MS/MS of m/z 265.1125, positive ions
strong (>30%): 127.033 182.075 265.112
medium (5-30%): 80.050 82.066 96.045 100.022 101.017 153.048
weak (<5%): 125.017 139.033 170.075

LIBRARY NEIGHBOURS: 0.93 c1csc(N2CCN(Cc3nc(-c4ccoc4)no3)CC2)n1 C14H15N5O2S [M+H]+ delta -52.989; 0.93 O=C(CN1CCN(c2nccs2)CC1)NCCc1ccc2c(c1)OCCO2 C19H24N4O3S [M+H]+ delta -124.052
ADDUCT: [M+H]+
NEUTRAL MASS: 264.1045
CANDIDATE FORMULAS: C12H16N4OS (+2.8 ppm), C8H16N4O6 (-6.7 ppm), C11H20O5S (+7.9 ppm), C9H20N4OS2 (-10.0 ppm); 21 CHNOPSFCl formulas within 10 ppm
FORMULA: C12H16N4OS
FRAGMENTS: 182.075 C8H12N3S+; 153.048 C7H9N2S+; 139.033 C6H7N2S+; 127.033 C5H7N2S+; 101.017 C3H5N2S+; 96.045 C5H6NO+; 82.066 C5H8N+; 80.050 C5H6N+
GROUPS: tertiary amine, piperazine, thiazole
SMILES: Cc1cnc(CN2CCN(c3nccs3)CC2)o1
INSTRUMENT: Bruker timsTOF Pro 2
COLLISION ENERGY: stepped 20/40/60 eV
CCS: 160.2
